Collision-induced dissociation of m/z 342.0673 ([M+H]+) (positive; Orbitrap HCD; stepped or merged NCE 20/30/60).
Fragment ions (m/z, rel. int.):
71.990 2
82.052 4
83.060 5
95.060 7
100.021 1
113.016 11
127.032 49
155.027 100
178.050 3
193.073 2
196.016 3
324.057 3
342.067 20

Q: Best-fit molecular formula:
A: C14H16ClN3O3S
Q: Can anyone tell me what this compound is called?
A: N-(5-chloro-2,4-dimethoxyphenyl)-2-[(1-methyl-1H-imidazol-2-yl)sulfanyl]acetamide
Q: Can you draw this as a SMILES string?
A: Clc1cc(NC(=O)CSc2nccn2C)c(OC)cc1OC
